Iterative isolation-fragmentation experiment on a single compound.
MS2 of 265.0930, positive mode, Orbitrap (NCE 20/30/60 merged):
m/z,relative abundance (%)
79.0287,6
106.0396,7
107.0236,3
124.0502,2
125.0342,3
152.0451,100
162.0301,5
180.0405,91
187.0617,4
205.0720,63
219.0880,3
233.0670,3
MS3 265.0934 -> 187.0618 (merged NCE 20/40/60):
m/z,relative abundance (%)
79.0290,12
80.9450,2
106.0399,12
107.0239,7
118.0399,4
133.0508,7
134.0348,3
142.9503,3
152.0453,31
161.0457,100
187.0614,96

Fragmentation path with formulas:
C11H13N4O4+ -(C2H6O3)-> C9H7N4O+
What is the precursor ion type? [M+H]+. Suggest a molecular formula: C11H12N4O4. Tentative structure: COC(=O)C(C)NC(=O)c1ccc2[nH]c(=O)[nH]c2n1. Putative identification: methyl (2S)-2-({2-oxo-1H,2H,3H-imidazo[4,5-b]pyridin-5-yl}formamido)propanoate.
